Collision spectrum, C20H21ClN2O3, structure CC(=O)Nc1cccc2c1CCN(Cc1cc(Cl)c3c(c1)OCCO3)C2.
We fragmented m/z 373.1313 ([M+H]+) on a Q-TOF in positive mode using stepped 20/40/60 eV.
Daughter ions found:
- intense (> 30 %): 183.0215 [C9H8ClO2+]
- moderate (5–30 %): 91.0551 [C7H7+], 155.0265 [C8H8ClO+], 157.0057 [C7H6ClO2+], 189.1029 [C11H13N2O+], 373.1321 [C20H22ClN2O3+]
- faint (≤ 5 %): 111.0003 [C6H4Cl+], 138.9950 [C7H4ClO+], 165.0108 [C9H6ClO+]
